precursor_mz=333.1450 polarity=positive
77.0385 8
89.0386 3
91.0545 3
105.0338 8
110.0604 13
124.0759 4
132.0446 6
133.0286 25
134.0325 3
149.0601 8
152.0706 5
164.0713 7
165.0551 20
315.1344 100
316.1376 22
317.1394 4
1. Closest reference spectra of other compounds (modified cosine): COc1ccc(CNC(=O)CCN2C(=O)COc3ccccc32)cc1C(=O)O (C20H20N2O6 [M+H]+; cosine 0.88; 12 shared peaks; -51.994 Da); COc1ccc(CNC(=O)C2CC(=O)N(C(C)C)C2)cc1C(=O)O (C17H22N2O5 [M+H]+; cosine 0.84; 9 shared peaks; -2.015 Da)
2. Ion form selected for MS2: [M+H]+
3. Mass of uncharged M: 332.1372
4. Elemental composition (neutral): C17H20N2O5
5. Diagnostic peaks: 105.0338 = benzoyl; 91.0545 = benzyl/tropylium; 77.0385 = phenyl
6. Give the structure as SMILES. COc1ccc(CNC(=O)CCc2c(C)noc2C)cc1C(=O)O
7. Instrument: Bruker timsTOF Pro 2
8. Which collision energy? 20/40/60 eV combined
9. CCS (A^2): 169.5
